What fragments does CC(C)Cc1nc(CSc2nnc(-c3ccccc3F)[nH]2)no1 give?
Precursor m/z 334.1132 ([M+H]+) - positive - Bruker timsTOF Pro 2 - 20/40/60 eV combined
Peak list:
84.0809[8],102.0339[7],121.0325[7],122.0403[33],138.0591[8],139.0870[7] C7H11N2O+,164.0619[9] C8H7FN3+,195.0265[10],196.0345[83] C8H7FN3S+,208.0344[7] C9H7FN3S+,250.0565[16] C10H9FN5S+,334.1143[100] C15H17FN5OS+
CCS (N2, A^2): 176.7
